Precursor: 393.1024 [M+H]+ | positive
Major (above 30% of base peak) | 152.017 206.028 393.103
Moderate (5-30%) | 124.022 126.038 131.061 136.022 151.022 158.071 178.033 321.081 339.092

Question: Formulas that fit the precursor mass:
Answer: C20H16N4O3S (+2.1 ppm), C10H19F6N2O5P (+3.9 ppm), C13H25FO8S2 (-6.0 ppm); 185 CHNOPSFCl formulas within 10 ppm
Question: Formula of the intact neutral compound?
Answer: C20H16N4O3S
Question: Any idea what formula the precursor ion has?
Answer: C20H17N4O3S+
Question: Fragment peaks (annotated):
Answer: 339.092 C17H15N4O2S+; 206.028 C10H8NO2S+; 152.017 C7H6NOS+
Question: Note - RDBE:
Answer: 15
Question: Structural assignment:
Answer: O=C1CCSc2ccc(C(=O)Nc3ccc(Oc4cnccn4)cc3)cc2N1
Question: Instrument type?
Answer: Bruker timsTOF Pro 2
Question: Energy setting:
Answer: stepped 20/40/60 eV
Question: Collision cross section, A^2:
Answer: 185.1
